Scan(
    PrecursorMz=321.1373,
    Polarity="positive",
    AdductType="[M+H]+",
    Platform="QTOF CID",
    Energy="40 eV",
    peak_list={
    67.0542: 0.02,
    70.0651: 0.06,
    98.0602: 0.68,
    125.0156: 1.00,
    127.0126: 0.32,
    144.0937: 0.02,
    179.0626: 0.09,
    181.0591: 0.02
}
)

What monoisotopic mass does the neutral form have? 320.1292. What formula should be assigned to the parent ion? C17H22ClN2O2+. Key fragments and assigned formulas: 179.0626 C11H12Cl+; 125.0156 C7H6Cl+; 98.0602 C5H8NO+. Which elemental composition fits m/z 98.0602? C5H8NO+. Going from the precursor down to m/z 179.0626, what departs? C6H10N2O2. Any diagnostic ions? 125.0156 = chlorobenzyl. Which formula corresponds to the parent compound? C17H21ClN2O2. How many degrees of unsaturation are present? 8. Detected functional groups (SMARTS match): amide, lactam, benzene ring, aryl chloride. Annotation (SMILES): O=C1CCCC(C(=O)NCC2(c3ccc(Cl)cc3)CCC2)N1.
